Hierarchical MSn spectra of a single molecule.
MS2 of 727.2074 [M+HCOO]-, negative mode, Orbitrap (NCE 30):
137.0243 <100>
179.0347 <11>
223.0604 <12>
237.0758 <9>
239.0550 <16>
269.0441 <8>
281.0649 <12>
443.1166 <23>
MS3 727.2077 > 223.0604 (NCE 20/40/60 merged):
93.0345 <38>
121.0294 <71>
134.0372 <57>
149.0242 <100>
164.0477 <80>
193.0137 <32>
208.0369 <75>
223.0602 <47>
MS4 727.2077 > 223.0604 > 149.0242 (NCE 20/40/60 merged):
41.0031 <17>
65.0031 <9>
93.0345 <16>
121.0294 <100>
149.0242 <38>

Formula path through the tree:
C32H39O19- -(C21H28O14)-> C11H11O5- -(C3H6O2)-> C8H5O3-
1. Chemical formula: C31H38O17
2. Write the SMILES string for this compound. COc1cc(C=CC(=O)OC2C(O)C(CO)OC2(CO)OC2OC(COC(=O)c3ccc(O)cc3)C(O)C(O)C2O)cc(OC)c1OC
3. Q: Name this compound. Tenuifoliside A
